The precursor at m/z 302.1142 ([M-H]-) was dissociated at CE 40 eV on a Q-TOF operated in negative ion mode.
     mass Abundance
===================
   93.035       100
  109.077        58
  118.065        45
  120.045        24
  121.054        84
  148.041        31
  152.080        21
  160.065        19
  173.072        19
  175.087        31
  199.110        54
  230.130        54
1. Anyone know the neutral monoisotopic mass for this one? 303.1219
2. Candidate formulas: C15H17N3O4 (-1.4 ppm), C14H20F2NO2P (+5.0 ppm), C8H14F5N7 (-5.3 ppm), C16H13N7 (-5.8 ppm); 35 CHNOPSFCl formulas within 10 ppm
3. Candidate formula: C15H17N3O4
4. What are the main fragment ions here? 230.130 C13H16N3O-, 148.041 C8H6NO2-, 121.054 C7H7NO-, 109.077 C6H9N2-, 93.035 C6H5O-
5. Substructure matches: carboxylic acid; amide; furan; pyrazole
6. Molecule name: 5-(3-ethyl-1-methyl-1H-pyrazole-4-carbonyl)-4H,5H,6H,7H-furo[3,2-c]pyridine-4-carboxylic acid
7. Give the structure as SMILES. c1(C(=O)N2CCc3occc3C2C(=O)O)cn(C)nc1CC
